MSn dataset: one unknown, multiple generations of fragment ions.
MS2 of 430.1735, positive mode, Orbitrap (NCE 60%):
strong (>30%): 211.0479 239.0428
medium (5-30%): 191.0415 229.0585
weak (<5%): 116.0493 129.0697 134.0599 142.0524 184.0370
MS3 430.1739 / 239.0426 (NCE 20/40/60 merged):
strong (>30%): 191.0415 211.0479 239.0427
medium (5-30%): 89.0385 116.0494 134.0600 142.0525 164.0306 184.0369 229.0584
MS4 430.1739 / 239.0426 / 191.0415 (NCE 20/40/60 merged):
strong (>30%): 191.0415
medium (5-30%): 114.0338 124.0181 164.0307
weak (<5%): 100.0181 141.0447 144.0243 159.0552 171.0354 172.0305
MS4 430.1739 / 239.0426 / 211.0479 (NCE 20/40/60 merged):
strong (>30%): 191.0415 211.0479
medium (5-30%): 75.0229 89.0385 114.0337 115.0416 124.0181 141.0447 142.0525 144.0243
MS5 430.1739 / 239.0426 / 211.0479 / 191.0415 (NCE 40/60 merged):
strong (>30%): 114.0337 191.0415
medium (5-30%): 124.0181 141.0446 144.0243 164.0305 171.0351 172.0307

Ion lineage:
C23H23F3N3O2+, minus C12H17NO gives C11H6F3N2O+, minus CHFO gives C10H5F2N2+
C23H23F3N3O2+, minus C12H17NO gives C11H6F3N2O+, minus CO gives C10H6F3N2+, minus FH gives C10H5F2N2+
Question: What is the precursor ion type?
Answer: [M+H]+
Question: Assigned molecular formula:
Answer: C23H22F3N3O2
Question: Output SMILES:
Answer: O=C(c1ccc(-n2ccc(C(F)(F)F)n2)cc1)N1CCC(C(O)c2ccccc2)CC1
